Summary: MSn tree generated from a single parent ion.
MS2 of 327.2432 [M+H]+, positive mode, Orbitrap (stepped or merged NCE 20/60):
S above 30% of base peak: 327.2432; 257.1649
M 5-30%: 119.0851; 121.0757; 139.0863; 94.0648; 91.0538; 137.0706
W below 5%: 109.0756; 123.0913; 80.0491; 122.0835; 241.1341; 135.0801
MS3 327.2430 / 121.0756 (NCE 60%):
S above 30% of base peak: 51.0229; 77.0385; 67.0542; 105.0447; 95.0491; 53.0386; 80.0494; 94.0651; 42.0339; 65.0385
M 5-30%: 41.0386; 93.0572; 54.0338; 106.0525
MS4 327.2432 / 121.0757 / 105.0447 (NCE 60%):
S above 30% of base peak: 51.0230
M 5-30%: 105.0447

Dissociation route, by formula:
C21H31N2O+, minus C14H22O gives C7H9N2+, minus CH4 gives C6H5N2+
FORMULA	C21H30N2O
SMILES	CCC(CC)Nc1cc(C)nc(Oc2c(C)cc(C)cc2C)c1C
